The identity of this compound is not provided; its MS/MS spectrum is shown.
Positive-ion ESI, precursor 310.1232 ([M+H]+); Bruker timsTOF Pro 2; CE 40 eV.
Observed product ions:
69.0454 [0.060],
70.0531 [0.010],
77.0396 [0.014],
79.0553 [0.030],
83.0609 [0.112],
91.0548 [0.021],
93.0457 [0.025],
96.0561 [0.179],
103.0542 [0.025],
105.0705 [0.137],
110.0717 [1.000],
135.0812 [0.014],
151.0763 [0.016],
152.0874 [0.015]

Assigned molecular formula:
C14H19N3O3S
SMILES:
COc1c(C)cc(S(=O)(=O)N(C)c2cnn(C)c2)cc1C
